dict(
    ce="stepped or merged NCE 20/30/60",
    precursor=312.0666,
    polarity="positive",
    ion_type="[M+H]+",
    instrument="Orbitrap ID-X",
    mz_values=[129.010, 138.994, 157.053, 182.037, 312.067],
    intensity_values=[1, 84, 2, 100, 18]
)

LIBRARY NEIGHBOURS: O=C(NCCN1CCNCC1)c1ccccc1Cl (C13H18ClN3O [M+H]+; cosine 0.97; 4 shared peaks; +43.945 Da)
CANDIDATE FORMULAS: C17H10FNO4 (-0.2 ppm), C14H15Cl2N3O (+0.3 ppm), C11H11FN5O3P (+3.1 ppm); 35 CHNOPSFCl formulas within 5 ppm
FORMULA: C14H15Cl2N3O
FRAGMENTS: 182.037 C9H9ClNO+; 138.994 C7H4ClO+
SMILES: Cc1nn(CCNC(=O)c2ccccc2Cl)c(C)c1Cl
